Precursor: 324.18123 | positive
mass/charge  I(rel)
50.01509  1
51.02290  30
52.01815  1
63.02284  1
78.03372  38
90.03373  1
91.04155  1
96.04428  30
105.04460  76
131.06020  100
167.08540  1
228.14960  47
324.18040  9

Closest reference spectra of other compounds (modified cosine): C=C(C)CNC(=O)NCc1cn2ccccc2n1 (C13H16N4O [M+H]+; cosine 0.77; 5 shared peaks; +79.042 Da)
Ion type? [M+H]+
Give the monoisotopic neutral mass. 323.1746
Formulas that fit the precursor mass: C13H21F4N5 (+2.0 ppm), C18H21N5O (-2.0 ppm), C10H23ClFN9 (-2.9 ppm); 11 CHNOPSFCl formulas within 5 ppm
Which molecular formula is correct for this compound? C18H21N5O
Which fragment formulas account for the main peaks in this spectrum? 228.14960 C14H18N3+; 131.06020 C8H7N2+; 105.04460 C6H5N2+; 51.02290 C4H3+
Structure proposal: c1ccn2cc(CN3CCC(COc4cnccn4)CC3)nc2c1
MS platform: Orbitrap ID-X, MSn scans merged into one pseudo-MS2
Which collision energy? merged NCE 20/30/40/60
